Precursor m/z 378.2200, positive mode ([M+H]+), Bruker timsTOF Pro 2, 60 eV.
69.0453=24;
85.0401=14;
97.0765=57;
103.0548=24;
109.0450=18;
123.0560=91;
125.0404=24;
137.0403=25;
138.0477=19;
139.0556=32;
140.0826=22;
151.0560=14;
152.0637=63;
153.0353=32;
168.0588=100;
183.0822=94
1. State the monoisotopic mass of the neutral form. 377.2115
2. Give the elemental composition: C20H28FN3O3
3. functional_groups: amide; methoxy; benzene ring; pyrazole; aryl fluoride
4. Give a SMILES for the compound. Fc1cc(OC)c(OC)cc1C(C)NC(=O)c1cnn(CC(C)C)c1CC
